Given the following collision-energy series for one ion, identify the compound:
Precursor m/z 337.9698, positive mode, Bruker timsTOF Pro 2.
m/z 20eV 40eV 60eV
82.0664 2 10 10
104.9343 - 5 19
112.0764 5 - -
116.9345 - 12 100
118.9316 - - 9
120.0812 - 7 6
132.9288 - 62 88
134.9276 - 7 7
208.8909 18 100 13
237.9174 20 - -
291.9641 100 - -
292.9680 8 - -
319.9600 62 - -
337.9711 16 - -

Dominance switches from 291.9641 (C9H11BrNO3S+) to 116.9345 (C3H2Br+) across the collision energy range.
Note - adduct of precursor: [M+H]+
Give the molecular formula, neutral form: C10H12BrNO5S
State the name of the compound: 1-[(5-bromofuran-2-yl)sulfonyl]piperidine-4-carboxylic acid
Annotated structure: O=C(O)C1CCN(S(=O)(=O)c2ccc(Br)o2)CC1
